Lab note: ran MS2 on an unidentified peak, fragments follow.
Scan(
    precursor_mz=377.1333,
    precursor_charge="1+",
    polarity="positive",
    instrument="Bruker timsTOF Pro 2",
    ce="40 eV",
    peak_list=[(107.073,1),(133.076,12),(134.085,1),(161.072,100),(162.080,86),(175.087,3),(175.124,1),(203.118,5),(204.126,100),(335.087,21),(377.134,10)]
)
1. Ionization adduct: [M+H]+
2. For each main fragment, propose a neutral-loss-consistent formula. 335.087 C16H16FN2O3S+, 203.118 C12H15N2O+, 133.076 C8H9N2+
3. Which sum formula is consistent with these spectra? C19H21FN2O3S
4. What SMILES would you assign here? C1CC(=O)N(CCC)c2ccc(NS(=O)(=O)c3c(C)cccc3F)cc21
